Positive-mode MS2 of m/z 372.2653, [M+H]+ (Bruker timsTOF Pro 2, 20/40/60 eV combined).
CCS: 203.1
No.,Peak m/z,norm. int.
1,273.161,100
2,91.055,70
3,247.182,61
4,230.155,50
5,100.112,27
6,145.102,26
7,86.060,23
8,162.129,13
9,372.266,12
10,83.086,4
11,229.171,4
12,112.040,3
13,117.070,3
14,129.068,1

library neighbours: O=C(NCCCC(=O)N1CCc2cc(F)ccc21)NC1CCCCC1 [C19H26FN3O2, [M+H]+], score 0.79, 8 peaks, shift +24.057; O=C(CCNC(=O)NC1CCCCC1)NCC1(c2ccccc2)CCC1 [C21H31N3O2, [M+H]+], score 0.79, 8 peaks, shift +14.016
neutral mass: 371.2573
candidate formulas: C17H36F3N3S (-0.5 ppm), C22H33N3O2 (+2.0 ppm), C17H34ClN7 (+4.3 ppm), C11H33N9O5 (-6.6 ppm); 23 CHNOPSFCl formulas within 10 ppm
formula: C22H33N3O2
precursor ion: C22H34N3O2+
smiles: c1ccccc1C1(CNC(=O)CCCNC(=O)NC2CCCCC2)CCC1
name: 4-[(cyclohexylcarbamoyl)amino]-N-[(1-phenylcyclobutyl)methyl]butanamide
